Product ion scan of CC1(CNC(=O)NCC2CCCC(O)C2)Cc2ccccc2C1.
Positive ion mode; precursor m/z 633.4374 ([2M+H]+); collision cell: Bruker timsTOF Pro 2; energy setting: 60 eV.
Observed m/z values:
95.0863/46 C7H11+; 112.1127/82 C7H14N+; 130.1231/11 C7H16NO+; 143.0858/3 C11H11+; 145.1022/27 C11H13+; 162.1283/21 C11H16N+; 205.1350/5 C12H17N2O+; 299.2125/100 C19H27N2O+; 317.2224/4 C19H29N2O2+
Ion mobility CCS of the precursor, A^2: 255.3
